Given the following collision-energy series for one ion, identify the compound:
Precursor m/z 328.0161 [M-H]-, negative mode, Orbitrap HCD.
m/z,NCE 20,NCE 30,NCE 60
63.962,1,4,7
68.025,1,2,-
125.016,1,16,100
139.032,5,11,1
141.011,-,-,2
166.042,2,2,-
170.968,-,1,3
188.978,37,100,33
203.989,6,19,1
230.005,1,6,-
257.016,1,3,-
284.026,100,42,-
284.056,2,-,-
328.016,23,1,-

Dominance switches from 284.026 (C11H11ClN3O2S-) to 125.016 (C7H6Cl-) across the collision energy range.
Question: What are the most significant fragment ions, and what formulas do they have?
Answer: 284.026 C11H11ClN3O2S-; 203.989 C7H7ClNO2S-; 188.978 C7H6ClO2S-; 125.016 C7H6Cl-
Question: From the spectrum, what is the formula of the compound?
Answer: C12H12ClN3O4S
Question: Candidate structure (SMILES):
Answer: Cc1cc(Cl)ccc1S(=O)(=O)Nc1cnn(CC(=O)O)c1
